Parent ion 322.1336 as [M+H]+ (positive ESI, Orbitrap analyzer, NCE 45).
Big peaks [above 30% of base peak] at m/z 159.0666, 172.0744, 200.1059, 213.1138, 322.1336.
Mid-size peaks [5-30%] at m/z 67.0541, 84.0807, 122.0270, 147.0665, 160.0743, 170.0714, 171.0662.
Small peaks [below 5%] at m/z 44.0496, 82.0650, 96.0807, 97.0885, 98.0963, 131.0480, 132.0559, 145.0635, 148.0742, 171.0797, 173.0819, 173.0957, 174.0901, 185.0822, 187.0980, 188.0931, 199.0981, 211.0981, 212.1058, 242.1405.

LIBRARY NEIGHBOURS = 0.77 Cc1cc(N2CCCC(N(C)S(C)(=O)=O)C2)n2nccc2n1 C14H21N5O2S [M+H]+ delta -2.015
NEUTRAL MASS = 321.1259
CANDIDATE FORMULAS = C14H19N5O2S (+1.2 ppm), C11H20FN5O3S (-2.4 ppm), C9H14F3N9O (-3.2 ppm), C19H16FN3O (-4.4 ppm); 21 CHNOPSFCl formulas within 5 ppm
FORMULA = C14H19N5O2S
GROUPS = sulfonamide; pyridine; piperidine; pyrimidine
SMILES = C1CCC(N(C)S(C)(=O)=O)CN1c1ncnc2cnccc12
